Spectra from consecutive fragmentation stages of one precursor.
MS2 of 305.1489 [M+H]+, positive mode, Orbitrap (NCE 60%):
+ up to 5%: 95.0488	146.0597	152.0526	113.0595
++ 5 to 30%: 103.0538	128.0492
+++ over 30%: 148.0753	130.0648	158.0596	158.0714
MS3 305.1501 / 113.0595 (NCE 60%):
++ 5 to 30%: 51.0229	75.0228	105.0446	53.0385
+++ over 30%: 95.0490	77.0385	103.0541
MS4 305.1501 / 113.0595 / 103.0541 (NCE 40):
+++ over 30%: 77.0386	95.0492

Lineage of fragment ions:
C16H21N2O4+, minus C10H12N2O2 gives C6H9O2+
{"formula": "C16H20N2O4", "smiles": "COCC(C)(CC(=O)O)NC(=O)c1cccc2c1ccn2C"}
